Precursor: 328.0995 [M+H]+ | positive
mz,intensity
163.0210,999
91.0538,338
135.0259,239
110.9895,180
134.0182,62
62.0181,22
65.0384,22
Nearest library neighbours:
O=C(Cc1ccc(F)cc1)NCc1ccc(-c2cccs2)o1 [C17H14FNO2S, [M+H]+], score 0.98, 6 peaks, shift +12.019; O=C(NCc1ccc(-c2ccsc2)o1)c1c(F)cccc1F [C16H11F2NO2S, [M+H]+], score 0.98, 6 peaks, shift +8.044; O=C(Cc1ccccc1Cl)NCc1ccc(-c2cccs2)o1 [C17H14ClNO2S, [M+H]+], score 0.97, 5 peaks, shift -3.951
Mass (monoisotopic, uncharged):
327.0929
Give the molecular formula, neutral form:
C18H17NO3S
What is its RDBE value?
11
Best-matching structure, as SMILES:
C(Oc1ccccc1C)C(=O)NCc1ccc(-c2cccs2)o1
MS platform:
Orbitrap ID-X
CE:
NCE 60%
